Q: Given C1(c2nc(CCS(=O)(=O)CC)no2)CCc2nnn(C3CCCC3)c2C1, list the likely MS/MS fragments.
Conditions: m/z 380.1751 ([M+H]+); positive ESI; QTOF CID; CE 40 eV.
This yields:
190.098 100.0%, 94.066 67.8%, 122.067 8.8%, 120.045 7.1% C7H6NO+, 284.107 6.6%, 312.113 5.8% C12H18N5O3S+, 67.055 5.8% C5H7+, 77.039 5.3%, 121.032 5.1% C4H9O2S+, 95.017 5.0% C2H7O2S+, 218.104 4.1% C10H12N5O+, 97.040 3.3% C4H5N2O+
